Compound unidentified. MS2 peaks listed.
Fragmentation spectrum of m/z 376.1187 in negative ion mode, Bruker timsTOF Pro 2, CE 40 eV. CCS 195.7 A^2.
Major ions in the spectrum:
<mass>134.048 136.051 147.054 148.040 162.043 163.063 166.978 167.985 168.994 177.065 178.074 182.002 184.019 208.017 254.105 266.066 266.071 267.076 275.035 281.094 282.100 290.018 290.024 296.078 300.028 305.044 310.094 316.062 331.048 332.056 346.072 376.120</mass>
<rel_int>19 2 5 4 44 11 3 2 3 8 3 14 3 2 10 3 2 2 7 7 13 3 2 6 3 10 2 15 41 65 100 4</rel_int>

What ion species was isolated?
[M-H]-
Empirical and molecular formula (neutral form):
C17H20ClN5O3
Give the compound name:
N-[(3-chloro-4-ethoxy-5-methoxyphenyl)methyl]-5-(methoxymethyl)-[1,2,4]triazolo[1,5-a]pyrimidin-7-amine
What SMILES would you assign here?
CCOc1c(Cl)cc(CNc2cc(COC)nc3ncnn23)cc1OC
